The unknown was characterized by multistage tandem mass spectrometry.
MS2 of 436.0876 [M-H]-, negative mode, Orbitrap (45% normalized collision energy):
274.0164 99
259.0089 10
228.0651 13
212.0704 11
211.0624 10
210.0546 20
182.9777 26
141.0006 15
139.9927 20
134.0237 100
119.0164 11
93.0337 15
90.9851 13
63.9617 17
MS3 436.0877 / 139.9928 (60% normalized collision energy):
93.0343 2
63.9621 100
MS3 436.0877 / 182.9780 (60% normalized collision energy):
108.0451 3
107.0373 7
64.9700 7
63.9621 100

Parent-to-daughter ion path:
C20H22NO6S2-, minus C14H18NO4S gives C6H4O2S-
C20H22NO6S2-, minus C16H15NO2 gives C4H7O4S2-
Formula: C20H23NO6S2
Smiles: CC(C)Oc1ccccc1NC(=O)c1ccc(S(=O)(=O)C2CCS(=O)(=O)C2)cc1
